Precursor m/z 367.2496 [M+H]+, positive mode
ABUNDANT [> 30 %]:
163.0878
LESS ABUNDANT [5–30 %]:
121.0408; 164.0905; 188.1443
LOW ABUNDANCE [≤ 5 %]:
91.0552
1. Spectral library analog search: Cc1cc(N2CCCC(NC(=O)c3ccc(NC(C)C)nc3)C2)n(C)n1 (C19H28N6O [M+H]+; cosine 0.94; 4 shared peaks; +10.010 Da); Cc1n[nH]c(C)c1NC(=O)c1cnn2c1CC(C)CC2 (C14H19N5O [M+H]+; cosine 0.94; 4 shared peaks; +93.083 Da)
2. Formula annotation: C22H30N4O
3. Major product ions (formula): 188.1443 C13H18N+; 163.0878 C9H11N2O+; 121.0408 C6H5N2O+
4. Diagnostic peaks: 91.0552 = benzyl/tropylium
5. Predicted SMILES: CC1CCc2n[nH]c(C(=O)N3CCC(C(CN)c4ccccc4)CC3)c2C1
6. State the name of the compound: 2-[1-(5-methyl-4,5,6,7-tetrahydro-2H-indazole-3-carbonyl)piperidin-4-yl]-2-phenylethan-1-amine
7. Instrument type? Bruker timsTOF Pro 2
8. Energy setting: 60 eV
9. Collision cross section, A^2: 192.6
